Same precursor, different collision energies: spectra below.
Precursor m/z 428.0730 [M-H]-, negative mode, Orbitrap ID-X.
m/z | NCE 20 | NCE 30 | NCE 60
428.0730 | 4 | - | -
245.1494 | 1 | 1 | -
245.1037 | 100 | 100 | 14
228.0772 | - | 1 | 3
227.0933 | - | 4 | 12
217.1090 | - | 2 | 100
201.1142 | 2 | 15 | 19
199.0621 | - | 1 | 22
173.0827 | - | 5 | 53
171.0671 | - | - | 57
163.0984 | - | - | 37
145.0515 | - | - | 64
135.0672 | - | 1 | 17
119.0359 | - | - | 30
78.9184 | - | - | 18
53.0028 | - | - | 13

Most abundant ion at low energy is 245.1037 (C12H13N4O2-); at high energy it is 217.1090 (C11H13N4O-).
FRAGMENTS	245.1037 C12H13N4O2-; 227.0933 C12H11N4O-; 217.1090 C11H13N4O-; 201.1142 C11H13N4-; 199.0621 C10H7N4O-; 173.0827 C9H9N4-; 171.0671 C9H7N4-; 163.0984 C8H11N4-
FORMULA	C19H20BrN5O2
SMILES	O=C(Nc1cncnc1N1CCCC1)C1CC(=O)N(c2cccc(Br)c2)C1
